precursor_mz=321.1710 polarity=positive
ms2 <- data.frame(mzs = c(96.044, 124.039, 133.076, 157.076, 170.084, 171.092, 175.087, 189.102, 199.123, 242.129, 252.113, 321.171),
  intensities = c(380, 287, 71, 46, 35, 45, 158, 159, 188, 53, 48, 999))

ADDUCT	[M+H]+
CANDIDATE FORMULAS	C19H20N4O (0.0 ppm), C16H21FN4O2 (-3.5 ppm), C18H24O5 (+4.2 ppm); 15 CHNOPSFCl formulas within 5 ppm
FORMULA	C19H20N4O
FRAGMENTS	242.129 C14H16N3O+, 199.123 C13H15N2+, 189.102 C11H13N2O+, 175.087 C10H11N2O+, 171.092 C11H11N2+, 157.076 C10H9N2+, 133.076 C8H9N2+, 96.044 C5H6NO+
SMILES	Cn1c(C2CCCCN2C(=O)c2ccccn2)nc2ccccc21
INSTRUMENT	Orbitrap ID-X
COLLISION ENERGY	merged NCE 20/45/60
